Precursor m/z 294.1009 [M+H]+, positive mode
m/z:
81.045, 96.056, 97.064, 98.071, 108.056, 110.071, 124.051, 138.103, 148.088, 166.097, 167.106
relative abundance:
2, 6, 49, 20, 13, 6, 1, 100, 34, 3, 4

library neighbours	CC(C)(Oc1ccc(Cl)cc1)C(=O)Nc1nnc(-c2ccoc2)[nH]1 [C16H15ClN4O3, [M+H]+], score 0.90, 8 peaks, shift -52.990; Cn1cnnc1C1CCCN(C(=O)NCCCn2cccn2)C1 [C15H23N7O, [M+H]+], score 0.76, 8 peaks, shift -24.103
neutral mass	293.0931
formula	C14H16ClN3O2
precursor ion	C14H17ClN3O2+
groups	amide; benzene ring; pyrazole; aryl chloride
smiles	CC(C)(Oc1ccc(Cl)cc1)C(=O)Nc1ccn(C)n1
instrument	Bruker timsTOF Pro 2
collision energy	40 eV
ccs	172.1
